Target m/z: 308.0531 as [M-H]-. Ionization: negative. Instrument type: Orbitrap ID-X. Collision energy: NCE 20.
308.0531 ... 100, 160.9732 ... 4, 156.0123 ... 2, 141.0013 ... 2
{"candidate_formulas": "C13H15N3O2S2 (-0.6 ppm), C12H17ClFNO3S (+0.7 ppm), C14H16NO3PS (+4.9 ppm); 36 CHNOPSFCl formulas within 5 ppm", "formula": "C13H15N3O2S2", "precursor_ion": "C13H14N3O2S2-", "smiles": "O=S(=O)(NC1CCN(c2nccs2)C1)c1ccccc1"}
